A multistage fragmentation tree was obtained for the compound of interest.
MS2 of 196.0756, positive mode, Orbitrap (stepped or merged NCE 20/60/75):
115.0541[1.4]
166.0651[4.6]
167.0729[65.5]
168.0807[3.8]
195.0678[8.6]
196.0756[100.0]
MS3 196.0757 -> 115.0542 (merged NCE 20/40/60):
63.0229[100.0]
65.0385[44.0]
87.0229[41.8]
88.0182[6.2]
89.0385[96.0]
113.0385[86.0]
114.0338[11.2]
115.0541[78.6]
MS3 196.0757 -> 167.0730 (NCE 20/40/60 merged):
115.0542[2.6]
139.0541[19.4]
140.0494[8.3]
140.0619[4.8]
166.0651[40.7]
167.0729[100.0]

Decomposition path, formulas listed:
C13H10NO+ -(CHO)-> C12H9N+
Identify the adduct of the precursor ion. [M+H]+. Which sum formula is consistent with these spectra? C13H9NO. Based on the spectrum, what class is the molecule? Organoheterocyclic compounds > Quinolines and derivatives. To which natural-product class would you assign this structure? Alkaloids / Anthranilic acid alkaloids. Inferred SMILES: O=c1c2ccccc2[nH]c2ccccc12. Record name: acridone.
